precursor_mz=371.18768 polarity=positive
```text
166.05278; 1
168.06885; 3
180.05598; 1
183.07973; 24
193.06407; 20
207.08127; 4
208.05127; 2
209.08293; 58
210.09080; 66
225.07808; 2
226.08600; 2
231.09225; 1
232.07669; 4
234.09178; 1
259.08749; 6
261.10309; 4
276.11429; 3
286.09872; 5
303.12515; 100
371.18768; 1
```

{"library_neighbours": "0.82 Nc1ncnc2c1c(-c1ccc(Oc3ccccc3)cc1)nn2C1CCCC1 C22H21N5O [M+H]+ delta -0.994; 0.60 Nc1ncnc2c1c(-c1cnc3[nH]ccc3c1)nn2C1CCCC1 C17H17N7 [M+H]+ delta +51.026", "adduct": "[M+H]+", "formula": "C23H22N4O", "precursor_ion": "C23H23N4O+", "class": "Benzenoids > Benzene and substituted derivatives > Diphenylethers", "smiles": "c1ccccc1Oc1ccc(-c2cn(C3CCCC3)c3ncnc(N)c23)cc1", "instrument": "Orbitrap ID-X", "collision_energy": "60% (normalized)"}
